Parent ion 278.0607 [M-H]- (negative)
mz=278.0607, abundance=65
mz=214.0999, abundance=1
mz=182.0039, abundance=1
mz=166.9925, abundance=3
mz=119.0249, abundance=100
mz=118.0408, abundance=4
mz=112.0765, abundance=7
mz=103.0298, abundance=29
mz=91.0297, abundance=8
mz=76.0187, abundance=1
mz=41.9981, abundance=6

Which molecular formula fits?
C12H13N3O3S
Inferred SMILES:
N#Cc1cncc(S(=O)(=O)NC(=O)C2CCCC2)c1
MS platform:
Orbitrap ID-X
Collision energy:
merged NCE 20/45/60
